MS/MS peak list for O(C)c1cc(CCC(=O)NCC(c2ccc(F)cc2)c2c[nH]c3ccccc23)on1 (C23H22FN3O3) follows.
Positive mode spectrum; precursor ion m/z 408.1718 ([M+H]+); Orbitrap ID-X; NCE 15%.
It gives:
s, > 30 %: 291.1136 [C15H16FN2O3+] 238.1020 [C16H13FN+] 138.0709 [C8H9FN+]
w, ≤ 5 %: 408.1717 [C23H23FN3O3+] 171.0760 [C7H11N2O3+]
